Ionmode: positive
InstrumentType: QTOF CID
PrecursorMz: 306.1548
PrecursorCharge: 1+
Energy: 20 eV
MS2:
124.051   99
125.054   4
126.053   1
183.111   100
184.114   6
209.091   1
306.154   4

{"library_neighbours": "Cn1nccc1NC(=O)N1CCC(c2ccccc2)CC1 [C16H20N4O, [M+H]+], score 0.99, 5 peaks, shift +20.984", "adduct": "[M+H]+", "formula": "C12H18F3N5O", "fragments": "183.111 C7H14F3N2+; 124.051 C5H6N3O+", "smiles": "CC1CN(C(=O)Nc2ccn(C)n2)CCN1CC(F)(F)F", "name": "3-methyl-N-(1-methyl-1H-pyrazol-3-yl)-4-(2,2,2-trifluoroethyl)piperazine-1-carboxamide"}
